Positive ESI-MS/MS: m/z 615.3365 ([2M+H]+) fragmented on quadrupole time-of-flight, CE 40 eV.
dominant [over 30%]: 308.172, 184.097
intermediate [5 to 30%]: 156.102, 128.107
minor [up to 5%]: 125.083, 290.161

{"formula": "C14H21N5O3", "smiles": "O=C1C(OC)CCCCN1CC(=O)N1CCn2cnnc2C1"}
